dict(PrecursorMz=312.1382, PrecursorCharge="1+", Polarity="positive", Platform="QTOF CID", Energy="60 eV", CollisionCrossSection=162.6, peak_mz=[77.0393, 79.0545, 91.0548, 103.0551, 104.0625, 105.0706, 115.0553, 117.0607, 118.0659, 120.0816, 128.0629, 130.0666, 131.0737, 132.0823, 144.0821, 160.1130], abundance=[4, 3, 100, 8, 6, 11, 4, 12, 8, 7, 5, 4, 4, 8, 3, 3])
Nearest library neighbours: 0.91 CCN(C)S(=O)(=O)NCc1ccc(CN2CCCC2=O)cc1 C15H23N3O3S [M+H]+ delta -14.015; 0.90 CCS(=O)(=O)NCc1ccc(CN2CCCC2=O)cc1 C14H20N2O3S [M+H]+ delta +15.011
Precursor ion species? [M+H]+
Which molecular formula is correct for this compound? C14H21N3O3S
Product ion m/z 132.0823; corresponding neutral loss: C5H12N2O3S
Are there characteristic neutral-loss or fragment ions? 91.0548 = benzyl/tropylium, 77.0393 = phenyl
Which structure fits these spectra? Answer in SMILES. CN(C)S(=O)(=O)NCc1ccc(CN2CCCC2=O)cc1
